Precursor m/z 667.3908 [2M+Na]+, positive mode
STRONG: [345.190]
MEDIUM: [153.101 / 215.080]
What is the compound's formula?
C16H26N4O3
Assign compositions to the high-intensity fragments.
345.190 C16H26N4NaO3+, 215.080 C10H12N2NaO2+, 153.101 C6H14N2NaO+
Structure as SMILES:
CC(C)COc1ccc(NC(=O)NCC2(O)CCN(C)C2)cn1
MS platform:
Bruker timsTOF Pro 2
Which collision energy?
40 eV
CCS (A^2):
274.1
